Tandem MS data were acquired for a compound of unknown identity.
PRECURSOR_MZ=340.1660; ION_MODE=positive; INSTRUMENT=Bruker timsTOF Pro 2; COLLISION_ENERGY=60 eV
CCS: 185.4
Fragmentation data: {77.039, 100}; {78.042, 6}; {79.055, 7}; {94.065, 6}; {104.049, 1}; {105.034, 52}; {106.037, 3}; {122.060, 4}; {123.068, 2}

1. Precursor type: [M+H]+
2. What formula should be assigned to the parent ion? C19H22N3O3+
3. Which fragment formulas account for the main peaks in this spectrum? 122.060 C7H8NO+; 105.034 C7H5O+; 94.065 C6H8N+; 79.055 C6H7+; 77.039 C6H5+
4. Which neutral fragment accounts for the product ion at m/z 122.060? C12H14N2O2
5. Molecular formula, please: C19H21N3O3
6. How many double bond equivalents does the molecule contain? 11
7. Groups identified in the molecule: amide; benzene ring; pyridine; piperazine
8. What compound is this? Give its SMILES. CCc1cc(C(=O)N2CCN(C(=O)c3ccccc3)CC2)cc(=O)[nH]1
